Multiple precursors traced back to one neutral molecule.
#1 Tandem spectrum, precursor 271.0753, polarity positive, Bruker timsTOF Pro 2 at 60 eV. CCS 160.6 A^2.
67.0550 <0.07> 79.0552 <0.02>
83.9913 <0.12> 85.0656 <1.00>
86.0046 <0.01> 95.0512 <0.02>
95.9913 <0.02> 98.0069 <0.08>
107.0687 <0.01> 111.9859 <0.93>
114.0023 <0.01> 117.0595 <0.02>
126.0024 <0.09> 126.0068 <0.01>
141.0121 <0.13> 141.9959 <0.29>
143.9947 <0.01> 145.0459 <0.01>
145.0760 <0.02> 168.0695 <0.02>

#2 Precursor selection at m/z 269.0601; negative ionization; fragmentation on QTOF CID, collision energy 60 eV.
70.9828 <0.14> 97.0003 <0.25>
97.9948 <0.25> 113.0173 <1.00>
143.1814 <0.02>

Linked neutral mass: 270.0680 from 271.0753 as [M+H]+; 270.0674 from 269.0601 as [M-H]-
FORMULA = C11H14N2O4S
FRAGMENTS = from the [M+H]+ precursor, 141.9959 C5H4NO2S+, 141.0121 C5H5N2OS+, 111.9859 C4H2NOS+, 85.0656 C5H9O+, 83.9913 C3H2NS+
SMILES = O=C(O)c1csc(CNC(=O)C2CCCCO2)n1
